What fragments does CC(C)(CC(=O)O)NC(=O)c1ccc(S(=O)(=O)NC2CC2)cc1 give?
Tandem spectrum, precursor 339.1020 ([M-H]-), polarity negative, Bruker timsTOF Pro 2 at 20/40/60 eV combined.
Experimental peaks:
mz=339.102 int=100, mz=239.050 int=58, mz=196.044 int=26, mz=141.001 int=10, mz=279.080 int=6
Ion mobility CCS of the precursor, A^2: 185.7
